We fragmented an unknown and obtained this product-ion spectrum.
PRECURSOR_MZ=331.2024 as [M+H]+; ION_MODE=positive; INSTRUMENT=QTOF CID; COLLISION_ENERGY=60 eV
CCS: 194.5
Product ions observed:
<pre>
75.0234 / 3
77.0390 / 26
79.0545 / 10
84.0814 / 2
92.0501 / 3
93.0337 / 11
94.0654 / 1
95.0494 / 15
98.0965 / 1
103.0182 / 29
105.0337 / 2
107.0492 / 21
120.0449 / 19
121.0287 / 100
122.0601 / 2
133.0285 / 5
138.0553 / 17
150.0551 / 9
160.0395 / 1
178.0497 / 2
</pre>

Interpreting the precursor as [M+H]+ gives M = 331.2024 - 1.0073, i.e. 330.1951 Da.
Note: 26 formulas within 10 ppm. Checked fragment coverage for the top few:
C19H26N2O3 +2.4 ppm, 100%
C14H27ClN6O +5.0 ppm, 81%
C13H27N6O2P +5.5 ppm, 88%
C12H23FN8O2 +7.0 ppm, 88%
The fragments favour C19H26N2O3 (+2.4 ppm; RDBE 8).
With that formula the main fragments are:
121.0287 C7H5O2+, loss of C12H22N2O
120.0449 C7H6NO+, loss of C12H21NO2
107.0492 C7H7O+, loss of C12H20N2O2
103.0182 C7H3O+, loss of C12H24N2O2
77.0390 C6H5+, loss of C13H22N2O3; phenyl
Suggested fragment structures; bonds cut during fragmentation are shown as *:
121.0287 *Oc1ccc(C(*)=O)cc1
120.0449 *NC(=O)c1ccc(*)cc1
107.0492 *COc1ccc(*)cc1
103.0182 *C(=O)c1ccc(*)cc1
Candidate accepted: O=C(COc1ccc(C(=O)NC2CCCC2)cc1)NC1CCCC1, C19H26N2O3.
